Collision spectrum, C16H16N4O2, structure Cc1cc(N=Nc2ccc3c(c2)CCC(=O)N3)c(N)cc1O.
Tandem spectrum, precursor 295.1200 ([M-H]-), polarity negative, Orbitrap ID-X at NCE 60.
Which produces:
high [30-100%]: [119.0372]
mid [5-30%]: [92.0501,133.0402]
low [0-5%]: [65.9981,118.0295,120.0450,146.0607,278.0925]
